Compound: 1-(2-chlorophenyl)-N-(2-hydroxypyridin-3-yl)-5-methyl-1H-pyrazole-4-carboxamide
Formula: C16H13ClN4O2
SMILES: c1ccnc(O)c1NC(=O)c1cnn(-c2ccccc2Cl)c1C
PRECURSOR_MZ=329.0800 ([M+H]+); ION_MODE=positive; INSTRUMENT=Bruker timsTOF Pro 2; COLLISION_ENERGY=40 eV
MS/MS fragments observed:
137.0356 Th / 2.6
150.0108 Th / 5.3
152.0267 Th / 6.9
155.0600 Th / 5.4
156.0687 Th / 6.2
160.0873 Th / 3.9
164.0263 Th / 4.0
172.0875 Th / 4.5
184.0635 Th / 8.5
191.0375 Th / 4.4
219.0325 Th / 100.0
Collision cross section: 177.4
